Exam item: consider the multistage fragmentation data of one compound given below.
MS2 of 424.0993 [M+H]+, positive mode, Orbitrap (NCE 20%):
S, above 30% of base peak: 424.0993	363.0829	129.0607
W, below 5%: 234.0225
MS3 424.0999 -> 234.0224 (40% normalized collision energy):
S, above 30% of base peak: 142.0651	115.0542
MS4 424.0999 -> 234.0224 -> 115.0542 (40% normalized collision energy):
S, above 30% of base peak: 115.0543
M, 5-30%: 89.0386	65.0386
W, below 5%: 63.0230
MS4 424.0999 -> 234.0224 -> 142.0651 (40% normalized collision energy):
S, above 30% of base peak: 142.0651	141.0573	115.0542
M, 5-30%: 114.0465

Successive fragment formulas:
C18H22N3O5S2+ -(C7H14N2O2S)-> C11H8NO3S+ -(CO3S)-> C10H8N+
{"formula": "C18H21N3O5S2", "class": "Ethers", "smiles": "CC1(C)SCCN(S(=O)(=O)c2ccc(Oc3ccncc3)cc2)C1C(=O)NO", "name": "Prinomastat"}
